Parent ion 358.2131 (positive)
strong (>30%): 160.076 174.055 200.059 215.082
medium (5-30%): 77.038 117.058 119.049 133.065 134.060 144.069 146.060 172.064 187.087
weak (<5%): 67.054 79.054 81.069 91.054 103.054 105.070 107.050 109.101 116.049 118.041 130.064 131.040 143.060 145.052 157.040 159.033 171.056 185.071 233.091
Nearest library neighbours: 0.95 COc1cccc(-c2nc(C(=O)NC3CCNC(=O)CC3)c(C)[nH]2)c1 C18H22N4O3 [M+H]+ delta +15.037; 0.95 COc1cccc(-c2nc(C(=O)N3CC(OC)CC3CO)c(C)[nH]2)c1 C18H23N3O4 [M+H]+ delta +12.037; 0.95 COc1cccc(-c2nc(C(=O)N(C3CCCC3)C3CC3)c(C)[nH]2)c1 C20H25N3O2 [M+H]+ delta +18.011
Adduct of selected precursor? [M+H]+
Which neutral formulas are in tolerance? C20H27N3O3 (+1.6 ppm), C10H25F2N9O3 (+2.7 ppm), C17H31N3O3S (-7.8 ppm), C15H25F2N7O (-8.5 ppm), C10H31N9OS2 (-9.7 ppm); 41 CHNOPSFCl formulas within 10 ppm
Candidate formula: C20H27N3O3
MS2 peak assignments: 215.082 C12H11N2O2+; 200.059 C11H8N2O2+; 172.064 C10H8N2O+; 144.069 C9H8N2+; 134.060 C8H8NO+
Which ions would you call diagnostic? 77.038 = phenyl
double_bond_equivalents: 9
Structure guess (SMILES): COc1cccc(-c2nc(C(=O)NCC3(C(O)C(C)C)CC3)c(C)[nH]2)c1
Instrument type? Bruker timsTOF Pro 2
CE: 60 eV
CCS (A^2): 196.8
